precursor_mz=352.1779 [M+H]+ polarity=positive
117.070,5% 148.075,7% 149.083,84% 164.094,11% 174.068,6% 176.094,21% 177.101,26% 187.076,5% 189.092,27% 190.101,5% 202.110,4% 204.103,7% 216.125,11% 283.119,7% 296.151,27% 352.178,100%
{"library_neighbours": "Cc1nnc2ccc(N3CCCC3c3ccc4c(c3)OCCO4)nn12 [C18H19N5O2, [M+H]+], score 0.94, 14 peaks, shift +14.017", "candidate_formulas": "C19H21N5O2 (+3.1 ppm), C15H27ClFN3O3 (-5.3 ppm), C14H19F2N9 (-7.2 ppm); 38 CHNOPSFCl formulas within 10 ppm", "formula": "C19H21N5O2", "fragments": "296.151 C16H18N5O+; 216.125 C11H14N5+; 204.103 C12H14NO2+; 189.092 C12H13O2+; 176.094 C8H10N5+; 164.094 C7H10N5+; 149.083 C7H9N4+; 148.075 C9H10NO+", "smiles": "CCc1nnc2ccc(N3CCCC3c3ccc4c(c3)OCCO4)nn12", "instrument": "Bruker timsTOF Pro 2", "collision_energy": "40 eV", "ccs": "188.1"}
